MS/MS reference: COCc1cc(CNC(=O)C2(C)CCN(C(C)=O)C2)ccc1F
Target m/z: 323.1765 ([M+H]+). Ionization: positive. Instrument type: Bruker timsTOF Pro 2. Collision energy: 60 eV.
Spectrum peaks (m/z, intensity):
126.0917(4) (C7H12NO+)|123.0614(100) (C8H8F+)|122.0538(4) (C8H7F+)|121.0454(3) (C8H6F+)|109.0454(3) (C7H6F+)|103.0549(39)|102.0471(3)|97.0454(5) (C6H6F+)|84.0817(62) (C5H10N+)|82.0659(48) (C5H8N+)|77.0393(18)
